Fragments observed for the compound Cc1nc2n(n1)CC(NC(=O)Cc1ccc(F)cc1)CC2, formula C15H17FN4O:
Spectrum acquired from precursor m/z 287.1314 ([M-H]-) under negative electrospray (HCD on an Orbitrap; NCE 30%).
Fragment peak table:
strong (>30%): 109.0453 [C7H6F-]
medium (5-30%): 41.9981 [CNO-] 177.0774 [C8H9N4O-] 287.1306 [C15H16FN4O-]
weak (<5%): 111.0246 134.0717 [C7H8N3-] 151.0984 [C7H11N4-] 153.0350
